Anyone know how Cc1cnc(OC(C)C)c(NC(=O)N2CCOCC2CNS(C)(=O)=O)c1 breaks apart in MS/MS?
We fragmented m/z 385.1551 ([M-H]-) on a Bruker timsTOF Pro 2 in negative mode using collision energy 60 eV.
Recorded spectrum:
# m/z (Th)	Rel. Int.
63.963	6
64.970	2
78.986	48
91.981	39
93.997	40
108.013	8
191.050	2
193.066	100
194.064	3
CCS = 190.4
